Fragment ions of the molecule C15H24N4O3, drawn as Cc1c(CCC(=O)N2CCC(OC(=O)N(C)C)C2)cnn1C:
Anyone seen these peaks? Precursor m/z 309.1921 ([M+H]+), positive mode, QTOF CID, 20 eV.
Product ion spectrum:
0-5%: 222.1235. 5-30%: 70.0651, 109.0765, 220.1449. 30-100%: 151.0872, 159.1134, 309.1926.
